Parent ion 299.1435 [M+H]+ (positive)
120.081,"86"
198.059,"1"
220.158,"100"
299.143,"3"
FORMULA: C14H22N2O3S
SMILES: O=S(C)(=O)N(CC(=O)N(CC)CC)c1ccccc1C
INSTRUMENT: Bruker timsTOF Pro 2
COLLISION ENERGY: 20 eV
CCS: 162.3
